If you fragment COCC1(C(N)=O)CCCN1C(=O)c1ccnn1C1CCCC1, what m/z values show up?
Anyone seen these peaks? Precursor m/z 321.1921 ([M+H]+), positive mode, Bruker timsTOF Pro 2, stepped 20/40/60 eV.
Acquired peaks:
strong (>30%): 95.024 [C4H3N2O+] 114.092 [C6H12NO+] 208.109 [C10H14N3O2+]
medium (5-30%): 82.065 [C5H8N+] 176.083 [C9H10N3O+] 221.104 [C10H13N4O2+] 236.103 [C11H14N3O3+] 321.193 [C16H25N4O3+]
